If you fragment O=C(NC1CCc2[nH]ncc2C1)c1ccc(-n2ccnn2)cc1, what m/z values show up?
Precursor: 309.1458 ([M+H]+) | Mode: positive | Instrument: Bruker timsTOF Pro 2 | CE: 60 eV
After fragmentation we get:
77.0396 = 65, 80.0509 = 31, 89.0396 = 64, 94.0659 = 100, 116.0504 = 57, 119.0614 = 45, 121.0773 = 85
